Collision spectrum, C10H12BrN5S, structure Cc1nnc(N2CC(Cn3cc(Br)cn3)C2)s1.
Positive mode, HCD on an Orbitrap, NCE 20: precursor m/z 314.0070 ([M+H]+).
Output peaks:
strong (>30%): 168.0589 314.0069
medium (5-30%): 198.9864
weak (<5%): 128.0276
